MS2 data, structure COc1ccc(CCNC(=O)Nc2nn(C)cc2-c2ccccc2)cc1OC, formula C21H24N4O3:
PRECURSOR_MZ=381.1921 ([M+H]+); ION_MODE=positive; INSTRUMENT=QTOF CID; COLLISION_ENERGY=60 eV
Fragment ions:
77.0390   23 C6H5+ / 79.0546   21 C6H7+ / 91.0547   24 C7H7+ / 103.0548   31 C8H7+ / 105.0703   39 C8H9+ / 107.0499   26 C7H7O+ / 119.0495   27 C8H7O+ / 120.0574   17 / 121.0653   34 C8H9O+ / 130.0656   24 C9H8N+ / 133.0651   23 C9H9O+ / 134.0732   53 / 135.0449   55 C8H7O2+ / 150.0682   100 C7H8N3O+ / 165.0917   56 C10H13O2+ / 200.0825   17 C11H10N3O+
CCS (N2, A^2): 182.4
